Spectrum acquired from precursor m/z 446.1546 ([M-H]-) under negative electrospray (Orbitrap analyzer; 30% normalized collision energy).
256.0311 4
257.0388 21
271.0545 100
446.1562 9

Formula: C25H25N3O3S
Fragments: 271.0545 C14H11N2O2S-, 257.0388 C13H9N2O2S-, 256.0311 C13H8N2O2S-
Groups: amide, methoxy, benzene ring, thiophene, pyrimidine
Smiles: CCc1cccc(CC)c1NC(=O)Cn1cnc2scc(-c3ccc(OC)cc3)c2c1=O
Name: N-(2,6-diethylphenyl)-2-(5-(4-methoxyphenyl)-4-oxothieno[2,3-d]pyrimidin-3(4H)-yl)acetamide
